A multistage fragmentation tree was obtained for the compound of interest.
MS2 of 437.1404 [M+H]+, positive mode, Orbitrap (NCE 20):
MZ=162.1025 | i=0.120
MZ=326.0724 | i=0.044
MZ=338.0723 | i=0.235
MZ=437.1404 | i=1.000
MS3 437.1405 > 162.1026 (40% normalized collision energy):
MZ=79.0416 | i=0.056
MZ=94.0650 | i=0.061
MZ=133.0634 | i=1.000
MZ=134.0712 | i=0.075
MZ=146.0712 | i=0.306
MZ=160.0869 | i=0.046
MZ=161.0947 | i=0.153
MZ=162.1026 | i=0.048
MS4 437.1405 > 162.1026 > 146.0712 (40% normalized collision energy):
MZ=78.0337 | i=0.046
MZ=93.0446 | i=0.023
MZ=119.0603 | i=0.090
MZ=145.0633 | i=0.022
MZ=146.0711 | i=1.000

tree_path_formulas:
C20H26ClN4O3S+ -(C11H14ClNO3S)-> C9H12N3+ -(CH4)-> C8H8N3+
{"formula": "C20H25ClN4O3S", "smiles": "CCn1c(CNC(=O)C2CCC2)nc2c1CN(S(=O)(=O)c1ccc(Cl)cc1)CC2"}
